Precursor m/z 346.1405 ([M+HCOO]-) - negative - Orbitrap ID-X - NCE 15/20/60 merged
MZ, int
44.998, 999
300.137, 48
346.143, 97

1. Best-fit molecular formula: C16H19N3O3
2. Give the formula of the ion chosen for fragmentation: C17H20N3O5-
3. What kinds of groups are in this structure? urea, pyridine, furan
4. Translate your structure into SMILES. O=C(NCc1cncc(-c2ccoc2)c1)NC1CCOCC1
